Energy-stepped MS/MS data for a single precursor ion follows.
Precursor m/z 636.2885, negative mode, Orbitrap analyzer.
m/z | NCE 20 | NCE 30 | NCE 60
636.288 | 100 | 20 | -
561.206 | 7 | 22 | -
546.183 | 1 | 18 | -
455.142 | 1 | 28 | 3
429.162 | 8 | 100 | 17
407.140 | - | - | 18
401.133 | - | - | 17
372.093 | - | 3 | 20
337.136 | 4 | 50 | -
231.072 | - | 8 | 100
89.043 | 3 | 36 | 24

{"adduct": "[M-H]-", "fragments": "337.136 C20H21N2OS-; 89.043 C4H9S-", "formula": "C38H43N3O4S", "class": "Pyridines and derivatives / Phenylpyridines", "smiles": "CCOc1ccc(-c2ccc(Cn3c(CC(C)(C)C(=O)O)c(SC(C)(C)C)c4cc(OCc5ccc(C)cn5)ccc43)cc2)cn1", "name": "Fiboflapon"}
